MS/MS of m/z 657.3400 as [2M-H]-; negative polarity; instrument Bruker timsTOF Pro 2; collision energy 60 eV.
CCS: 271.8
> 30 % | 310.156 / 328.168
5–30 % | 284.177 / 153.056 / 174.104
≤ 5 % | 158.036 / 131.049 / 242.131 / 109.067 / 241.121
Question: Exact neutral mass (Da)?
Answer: 329.1739
Question: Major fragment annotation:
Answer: 328.168 C18H22N3O3-; 310.156 C18H20N3O2-; 284.177 C17H22N3O-; 174.104 C10H12N3-; 153.056 C8H9O3-
Question: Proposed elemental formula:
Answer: C18H23N3O3
Question: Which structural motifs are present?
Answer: carboxylic acid, amide, benzene ring, pyrazole
Question: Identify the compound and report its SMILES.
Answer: CC(C)n1cc2cc(NC(=O)C3CCC(C(=O)O)CC3)ccc2n1
